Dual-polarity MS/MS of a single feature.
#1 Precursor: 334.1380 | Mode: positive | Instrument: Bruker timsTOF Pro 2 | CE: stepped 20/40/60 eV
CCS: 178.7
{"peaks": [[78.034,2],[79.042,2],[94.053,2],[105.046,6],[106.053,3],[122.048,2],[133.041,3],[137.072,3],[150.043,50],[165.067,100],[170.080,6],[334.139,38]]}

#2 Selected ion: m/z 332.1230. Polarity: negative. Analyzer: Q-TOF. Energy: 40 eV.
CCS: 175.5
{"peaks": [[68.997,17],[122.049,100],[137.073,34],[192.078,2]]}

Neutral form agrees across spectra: 333.1307 from 334.1380 as [M+H]+; 333.1303 from 332.1230 as [M-H]-.
FORMULA: C14H18F3N3O3
FRAGMENTS: from the [M-H]- precursor, 137.073 C7H9N2O-, 122.049 C6H6N2O-, 68.997 CF3-
SMILES: COc1ncc(C)cc1NC(=O)N1CCC(O)(C(F)(F)F)CC1
